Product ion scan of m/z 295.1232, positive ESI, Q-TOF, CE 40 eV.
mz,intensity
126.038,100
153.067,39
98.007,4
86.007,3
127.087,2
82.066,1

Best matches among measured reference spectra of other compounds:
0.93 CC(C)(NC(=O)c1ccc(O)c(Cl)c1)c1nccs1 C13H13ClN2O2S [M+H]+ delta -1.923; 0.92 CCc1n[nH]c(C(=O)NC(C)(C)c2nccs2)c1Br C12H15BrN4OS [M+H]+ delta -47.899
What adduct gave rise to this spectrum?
[M+H]+
Provide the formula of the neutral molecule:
C13H18N4O2S
What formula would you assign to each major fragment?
153.067 C7H9N2O2+; 126.038 C6H8NS+; 86.007 C3H4NS+
Structure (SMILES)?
CC(C)c1cc(NC(=O)NC(C)(C)c2nccs2)no1
